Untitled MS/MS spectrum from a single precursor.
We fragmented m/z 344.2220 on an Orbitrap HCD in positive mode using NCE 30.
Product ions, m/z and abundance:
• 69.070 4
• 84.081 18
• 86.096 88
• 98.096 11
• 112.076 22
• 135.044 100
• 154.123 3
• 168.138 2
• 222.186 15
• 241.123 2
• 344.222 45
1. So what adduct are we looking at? [M+H]+
2. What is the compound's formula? C21H29NO3
3. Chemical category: Benzodioxoles
4. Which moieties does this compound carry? amide, benzene ring, piperidine
5. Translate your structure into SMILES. O=C(CCCCCCC=Cc1ccc2c(c1)OCO2)N1CCCCC1
6. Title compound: Piperoleine B
7. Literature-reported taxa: Piper nigrum, Piper retrofractum
